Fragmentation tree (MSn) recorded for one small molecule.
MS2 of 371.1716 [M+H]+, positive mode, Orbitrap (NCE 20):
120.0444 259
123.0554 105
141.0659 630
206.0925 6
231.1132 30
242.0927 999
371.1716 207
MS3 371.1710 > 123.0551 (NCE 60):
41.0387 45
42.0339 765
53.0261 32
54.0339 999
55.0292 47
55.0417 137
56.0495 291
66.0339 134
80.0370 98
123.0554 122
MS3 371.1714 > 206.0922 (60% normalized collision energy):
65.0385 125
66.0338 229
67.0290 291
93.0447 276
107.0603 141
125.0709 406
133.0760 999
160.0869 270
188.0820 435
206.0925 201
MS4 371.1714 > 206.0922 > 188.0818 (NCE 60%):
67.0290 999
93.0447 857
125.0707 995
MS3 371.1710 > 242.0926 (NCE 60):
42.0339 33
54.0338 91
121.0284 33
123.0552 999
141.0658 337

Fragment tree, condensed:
C19H23N4O4+ -(C13H16N2O3)-> C6H7N2O+
C19H23N4O4+ -(C6H11NO2)-> C13H12N3O2+
- What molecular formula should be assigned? C19H22N4O4
- Can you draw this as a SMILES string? Cc1cc(C(=O)Nc2ccc(C(=O)N3CCC(C(=O)O)CC3)cc2)nn1C
